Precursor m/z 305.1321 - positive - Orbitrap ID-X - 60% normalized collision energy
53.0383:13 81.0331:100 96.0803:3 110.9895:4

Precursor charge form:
[M+H]+
What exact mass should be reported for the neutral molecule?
304.1245
Possible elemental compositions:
C16H20N2O2S (+0.9 ppm), C9H20N8S2 (-1.4 ppm), C13H24ClF3S (+2.9 ppm), C13H18F6O (-4.5 ppm); 21 CHNOPSFCl formulas within 5 ppm
Based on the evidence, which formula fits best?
C16H20N2O2S
What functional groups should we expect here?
amide, tertiary amine, piperidine, furan, thiophene
What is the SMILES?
O=C(NCC1CCN(Cc2ccco2)CC1)c1cccs1
